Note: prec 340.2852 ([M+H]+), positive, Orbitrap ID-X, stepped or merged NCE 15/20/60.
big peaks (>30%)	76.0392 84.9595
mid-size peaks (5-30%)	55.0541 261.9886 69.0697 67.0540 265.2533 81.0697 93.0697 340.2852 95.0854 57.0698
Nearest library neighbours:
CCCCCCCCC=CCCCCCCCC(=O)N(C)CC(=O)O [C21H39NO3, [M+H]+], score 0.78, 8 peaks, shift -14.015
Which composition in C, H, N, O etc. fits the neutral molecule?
C20H37NO3
Calc. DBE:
3
Structural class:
Organic acids and derivatives > Carboxylic acids and derivatives > Amino acids, peptides, and analogues
NP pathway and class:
Fatty acids / Fatty amides
Any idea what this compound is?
N-oleoylglycine
What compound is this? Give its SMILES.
CCCCCCCCC=CCCCCCCCC(=O)NCC(=O)O
